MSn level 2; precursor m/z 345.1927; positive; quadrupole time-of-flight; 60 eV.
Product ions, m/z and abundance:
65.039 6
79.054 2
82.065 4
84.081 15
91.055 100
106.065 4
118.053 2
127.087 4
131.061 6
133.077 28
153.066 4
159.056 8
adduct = [M+H]+
formula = C18H24N4O3
smiles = COCCC(=O)N1CCC(Nc2nc(-c3ccc(C)cc3)no2)CC1
name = 3-methoxy-1-(4-{[3-(4-methylphenyl)-1,2,4-oxadiazol-5-yl]amino}piperidin-1-yl)propan-1-one
